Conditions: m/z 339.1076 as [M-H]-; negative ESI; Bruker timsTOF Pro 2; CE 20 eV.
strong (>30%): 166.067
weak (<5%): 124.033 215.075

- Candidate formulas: C15H15F3N4O2 (+0.5 ppm), C17H21FO4S (+1.2 ppm), C12H17ClN8O2 (-4.2 ppm), C15H18F2N4OS (-6.1 ppm); 75 CHNOPSFCl formulas within 10 ppm
- What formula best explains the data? C15H15F3N4O2
- Fragment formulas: 215.075 C8H9F2N4O-
- m/z 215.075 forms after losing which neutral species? C7H5FO
- Best-matching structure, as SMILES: Cn1ncc(NC(=O)N2CCOc3cccc(F)c3C2)c1C(F)F
